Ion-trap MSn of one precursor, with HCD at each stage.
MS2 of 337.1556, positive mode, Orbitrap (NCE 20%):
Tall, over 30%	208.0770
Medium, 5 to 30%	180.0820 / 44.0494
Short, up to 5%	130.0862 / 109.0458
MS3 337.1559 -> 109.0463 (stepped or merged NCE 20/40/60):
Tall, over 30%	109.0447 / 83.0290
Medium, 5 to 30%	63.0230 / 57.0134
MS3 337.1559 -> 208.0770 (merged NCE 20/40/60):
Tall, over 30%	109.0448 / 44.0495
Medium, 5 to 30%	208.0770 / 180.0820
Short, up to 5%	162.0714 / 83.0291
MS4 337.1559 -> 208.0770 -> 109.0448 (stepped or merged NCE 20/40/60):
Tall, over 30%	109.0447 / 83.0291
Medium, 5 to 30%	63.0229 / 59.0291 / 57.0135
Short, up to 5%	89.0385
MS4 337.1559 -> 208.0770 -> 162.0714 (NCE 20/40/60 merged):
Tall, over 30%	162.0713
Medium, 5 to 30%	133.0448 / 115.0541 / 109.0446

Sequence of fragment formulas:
C17H22FN2O4+ -(C6H11NO2)-> C11H11FNO2+ -(C4H5NO2)-> C7H6F+
C17H22FN2O4+ -(C6H11NO2)-> C11H11FNO2+ -(CH2O2)-> C10H9FN+
- Precursor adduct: [M+H]+
- Empirical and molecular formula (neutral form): C17H21FN2O4
- Candidate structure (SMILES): CN(CC(=O)N1CCCC(C(=O)O)C1)C(=O)Cc1ccccc1F
